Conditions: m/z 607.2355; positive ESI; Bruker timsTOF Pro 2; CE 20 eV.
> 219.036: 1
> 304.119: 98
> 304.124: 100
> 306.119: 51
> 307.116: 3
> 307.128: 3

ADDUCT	[2M+H]+
NEUTRAL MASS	303.1138
FORMULA	C16H18ClN3O
